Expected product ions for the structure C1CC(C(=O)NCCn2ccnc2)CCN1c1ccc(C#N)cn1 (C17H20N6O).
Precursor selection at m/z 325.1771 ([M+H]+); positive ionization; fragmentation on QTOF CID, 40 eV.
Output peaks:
"m/z","Intensität [%]","Zuordnung"
"93.0575","16","C6H7N+"
"94.0656","13","C6H8N+"
"112.0762","33","C6H10NO+"
"132.0562","28","C7H6N3+"
"138.0920","52","C8H12NO+"
"184.0874","16","C11H10N3+"
"186.1034","11","C11H12N3+"
"195.0794","10",""
"196.0873","100","C12H10N3+"
"212.1063","33",""
"213.1141","45","C12H13N4+"
"257.1400","25","C14H17N4O+"
